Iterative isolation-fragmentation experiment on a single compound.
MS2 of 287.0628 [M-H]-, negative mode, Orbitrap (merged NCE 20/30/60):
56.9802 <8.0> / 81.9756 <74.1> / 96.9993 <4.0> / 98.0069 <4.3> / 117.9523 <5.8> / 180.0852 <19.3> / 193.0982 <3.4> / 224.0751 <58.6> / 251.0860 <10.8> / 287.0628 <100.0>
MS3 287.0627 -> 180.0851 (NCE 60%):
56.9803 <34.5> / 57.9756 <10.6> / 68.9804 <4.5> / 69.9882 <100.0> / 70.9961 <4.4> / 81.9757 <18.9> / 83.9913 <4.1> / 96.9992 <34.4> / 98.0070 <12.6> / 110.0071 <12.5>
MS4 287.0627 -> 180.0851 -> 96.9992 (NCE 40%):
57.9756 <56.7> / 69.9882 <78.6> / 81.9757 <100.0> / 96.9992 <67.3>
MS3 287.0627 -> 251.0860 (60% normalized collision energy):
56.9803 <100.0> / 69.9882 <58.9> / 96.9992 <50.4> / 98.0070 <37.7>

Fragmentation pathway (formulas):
C12H16ClN2O2S- -(ClH)-> C12H15N2O2S-
formula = C12H17ClN2O2S
smiles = CCC1(C(=O)O)CCN(Cc2ncc(Cl)s2)CC1
